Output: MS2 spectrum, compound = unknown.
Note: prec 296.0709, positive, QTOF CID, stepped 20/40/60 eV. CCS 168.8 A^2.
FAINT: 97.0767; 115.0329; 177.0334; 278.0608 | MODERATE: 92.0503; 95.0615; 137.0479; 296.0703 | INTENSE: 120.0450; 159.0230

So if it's [M+H]+, the molecule itself is 296.0709 - 1.0073 = 295.0636 Da.
With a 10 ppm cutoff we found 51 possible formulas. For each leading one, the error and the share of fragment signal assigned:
C12H11ClFN5O 0.0 ppm, 100%
C7H8F3N7O3 -1.5 ppm, 100%
C12H13N3O4S +3.2 ppm, 100%
C9H11F2N3O6 +6.9 ppm, 100%
Equally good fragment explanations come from C12H13N3O4S and C7H8F3N7O3. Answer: C12H13N3O4S, with +3.2 ppm error and RDBE 8.
Peak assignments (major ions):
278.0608 C12H12N3O3S+, loss of water (H2O)
159.0230 C5H7N2O2S+, loss of C7H7NO2
137.0479 C7H7NO2+, loss of C5H7N2O2S
120.0450 C7H6NO+, loss of C5H8N2O3S
95.0615 C5H7N2+, loss of C7H7NO4S
92.0503 C6H6N+, loss of C6H8N2O4S
The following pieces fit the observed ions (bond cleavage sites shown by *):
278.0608 *C(=O)c1ccc(NS(=O)(=O)c2cn(C)c(C)n2)cc1
159.0230 *S(=O)(=O)c1cn(C)c(C)n1
137.0479 *Nc1ccc(C(=O)O)cc1
120.0450 *Nc1ccc(C(*)=O)cc1
Everything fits Cc1nc(S(=O)(=O)Nc2ccc(C(=O)O)cc2)cn1C, a C12H13N3O4S molecule.
